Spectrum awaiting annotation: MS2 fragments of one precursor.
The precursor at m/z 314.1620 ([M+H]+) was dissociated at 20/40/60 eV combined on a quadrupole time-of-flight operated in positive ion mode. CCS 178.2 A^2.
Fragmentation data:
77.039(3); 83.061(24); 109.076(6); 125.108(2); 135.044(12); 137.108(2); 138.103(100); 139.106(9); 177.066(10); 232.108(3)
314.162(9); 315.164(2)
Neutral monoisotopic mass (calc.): 313.1539. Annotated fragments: 177.066 C9H9N2O2+, 138.103 C7H12N3+, 83.061 C4H7N2+. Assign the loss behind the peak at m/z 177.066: C7H11N3. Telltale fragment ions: 77.039 = phenyl. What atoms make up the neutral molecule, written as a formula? C16H19N5O2. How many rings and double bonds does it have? 10. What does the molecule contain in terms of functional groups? methoxy, secondary amine, benzene ring, pyrazole. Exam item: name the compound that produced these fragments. {[5-(4-methoxyphenyl)-1,3,4-oxadiazol-2-yl]methyl}[2-(4-methyl-1H-pyrazol-1-yl)ethyl]amine. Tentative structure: COc1ccc(-c2nnc(CNCCn3cc(C)cn3)o2)cc1.
